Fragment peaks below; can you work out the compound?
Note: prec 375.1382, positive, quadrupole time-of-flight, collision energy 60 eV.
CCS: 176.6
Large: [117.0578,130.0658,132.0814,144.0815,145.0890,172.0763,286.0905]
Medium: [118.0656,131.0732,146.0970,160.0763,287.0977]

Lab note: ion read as [M+H]+, so M = 375.1382 - 1.0073 = 374.1309 Da.
Of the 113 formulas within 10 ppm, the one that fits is C19H22N2O4S (+2.4 ppm, RDBE 10).
Peak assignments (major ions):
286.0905 C16H16NO2S+, loss of C3H7NO2
172.0763 C11H10NO+, loss of C8H13NO3S
145.0890 C10H11N+, loss of C9H12NO4S
144.0815 C10H10N+, loss of C9H13NO4S
132.0814 C9H10N+, loss of C10H13NO4S
130.0658 C9H8N+, loss of C10H15NO4S
117.0578 C8H7N+, loss of C11H16NO4S
Best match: CS(=O)(=O)c1cccc(OCCN2CCCc3c(C(N)=O)cccc32)c1 [C19H22N2O4S]
